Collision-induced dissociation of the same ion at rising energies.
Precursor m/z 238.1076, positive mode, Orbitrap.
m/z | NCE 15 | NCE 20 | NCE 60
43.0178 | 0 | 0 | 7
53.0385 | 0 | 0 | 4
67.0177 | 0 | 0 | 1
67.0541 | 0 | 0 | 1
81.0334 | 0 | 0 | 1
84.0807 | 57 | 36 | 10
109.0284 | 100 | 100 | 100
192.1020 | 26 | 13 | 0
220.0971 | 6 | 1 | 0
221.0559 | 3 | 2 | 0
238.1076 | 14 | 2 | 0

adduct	[M+H]+
formula	C12H15NO4
smiles	Cc1occc1C(=O)NC1(C(=O)O)CCCC1
